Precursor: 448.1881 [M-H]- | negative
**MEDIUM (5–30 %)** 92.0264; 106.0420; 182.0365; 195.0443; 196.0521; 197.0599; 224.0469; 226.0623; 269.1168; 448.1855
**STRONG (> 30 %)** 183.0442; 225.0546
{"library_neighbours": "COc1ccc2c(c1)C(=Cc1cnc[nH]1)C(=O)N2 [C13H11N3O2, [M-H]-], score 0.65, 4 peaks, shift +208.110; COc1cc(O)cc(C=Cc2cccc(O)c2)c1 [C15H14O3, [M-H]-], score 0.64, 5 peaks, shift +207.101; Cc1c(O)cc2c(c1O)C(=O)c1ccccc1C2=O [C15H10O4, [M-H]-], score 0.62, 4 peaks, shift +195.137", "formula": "C25H27N3O5", "fragments": "197.0599 C13H9O2-, 195.0443 C13H7O2-", "smiles": "CCCOc1ccc(C(O)=C2C(=O)C(=O)N(CCCn3ccnc3)C2c2ccc(C)o2)cc1", "instrument": "Orbitrap ID-X, MSn scans merged into one pseudo-MS2", "collision_energy": "NCE 20/40/45/60 merged"}
